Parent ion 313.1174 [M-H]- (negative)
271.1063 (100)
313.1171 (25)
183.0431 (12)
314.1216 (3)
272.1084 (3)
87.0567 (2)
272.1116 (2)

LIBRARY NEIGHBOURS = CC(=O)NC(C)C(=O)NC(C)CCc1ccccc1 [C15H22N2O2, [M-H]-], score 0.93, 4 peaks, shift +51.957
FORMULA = C15H17F3N2O2
SMILES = CC(=O)N(C)CC(=O)NC1CC1c1ccccc1C(F)(F)F
INSTRUMENT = Bruker timsTOF Pro 2
COLLISION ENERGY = 20 eV
CCS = 170.4
